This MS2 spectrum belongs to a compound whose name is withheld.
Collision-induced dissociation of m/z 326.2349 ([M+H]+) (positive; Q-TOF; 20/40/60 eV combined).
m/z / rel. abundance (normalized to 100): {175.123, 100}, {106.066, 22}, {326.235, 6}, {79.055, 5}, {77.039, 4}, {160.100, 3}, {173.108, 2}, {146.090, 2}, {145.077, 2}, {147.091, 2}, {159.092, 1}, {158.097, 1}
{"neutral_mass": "325.2266", "precursor_ion": "C19H28N5+", "fragments": "175.123 C11H15N2+; 106.066 C7H8N+; 77.039 C6H5+", "formula": "C19H27N5", "rdbe": "9", "groups": "pyridine; pyrrolidine; pyrimidine", "smiles": "c1(C)ccc(CNc2ccnc(C(C)(C)C)n2)c(N2CCCC2)n1"}
